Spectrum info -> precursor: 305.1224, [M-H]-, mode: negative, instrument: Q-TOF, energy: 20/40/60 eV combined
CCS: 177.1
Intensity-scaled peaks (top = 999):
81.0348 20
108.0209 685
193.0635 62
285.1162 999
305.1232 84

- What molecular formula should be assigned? C15H16F2N4O
- Formula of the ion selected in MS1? C15H15F2N4O-
- Elucidated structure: c1(NC(=O)C2CCC(F)(F)C2)cnn(Cc2ccncc2)c1
